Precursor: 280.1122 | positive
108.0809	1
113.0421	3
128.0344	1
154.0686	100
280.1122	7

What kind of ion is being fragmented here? [M+H]+. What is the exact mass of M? 279.1041. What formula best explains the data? C13H17N3O2S. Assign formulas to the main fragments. 154.0686 C8H12NS+. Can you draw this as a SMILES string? Cc1ocnc1C(=O)NCc1nc(C(C)(C)C)cs1. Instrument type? Orbitrap ID-X. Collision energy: NCE 30.
